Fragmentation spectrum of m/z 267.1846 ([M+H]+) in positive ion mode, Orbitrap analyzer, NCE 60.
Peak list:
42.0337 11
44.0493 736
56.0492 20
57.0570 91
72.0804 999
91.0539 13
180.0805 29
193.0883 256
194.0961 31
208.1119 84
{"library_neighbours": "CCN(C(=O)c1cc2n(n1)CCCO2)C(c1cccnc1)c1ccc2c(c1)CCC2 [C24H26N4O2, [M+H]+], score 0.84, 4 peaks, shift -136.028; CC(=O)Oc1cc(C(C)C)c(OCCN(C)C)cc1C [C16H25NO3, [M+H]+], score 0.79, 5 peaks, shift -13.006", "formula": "C18H22N2", "fragments": "208.1119 C15H14N+; 193.0883 C14H11N+; 72.0804 C4H10N+; 57.0570 C3H7N+; 44.0493 C2H6N+", "class": "Organoheterocyclic compounds > Benzazepines > Dibenzazepines", "smiles": "CNCCCN1c2ccccc2CCc2ccccc21", "name": "desipramine"}
